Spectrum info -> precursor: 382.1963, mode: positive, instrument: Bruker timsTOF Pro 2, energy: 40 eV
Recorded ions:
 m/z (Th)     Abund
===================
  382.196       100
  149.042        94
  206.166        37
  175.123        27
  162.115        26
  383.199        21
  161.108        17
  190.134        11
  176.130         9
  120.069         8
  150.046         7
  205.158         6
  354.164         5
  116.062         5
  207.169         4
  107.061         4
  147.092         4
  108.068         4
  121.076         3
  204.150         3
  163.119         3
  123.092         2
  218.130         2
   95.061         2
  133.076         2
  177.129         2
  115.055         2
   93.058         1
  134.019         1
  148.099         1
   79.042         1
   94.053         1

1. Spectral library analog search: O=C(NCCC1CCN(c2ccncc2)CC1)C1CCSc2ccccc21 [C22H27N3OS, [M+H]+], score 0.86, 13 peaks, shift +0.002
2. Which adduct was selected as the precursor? [M+H]+
3. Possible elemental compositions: C22H27N3OS (+4.0 ppm), C14H26F3N7S (-8.5 ppm), C16H29F6NS (-9.1 ppm), C24H28FNS (-9.5 ppm), C18H36ClNOS2 (-9.6 ppm); 65 CHNOPSFCl formulas within 10 ppm
4. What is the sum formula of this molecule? C22H27N3OS
5. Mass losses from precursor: C2H4 (ethylene) to 354.164
6. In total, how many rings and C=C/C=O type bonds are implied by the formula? 11
7. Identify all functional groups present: amide, thioether, benzene ring, pyridine, piperidine
8. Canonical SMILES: c12ccccc1C(C(=O)N(C)CC1CCN(c3ccncc3)CC1)CCS2
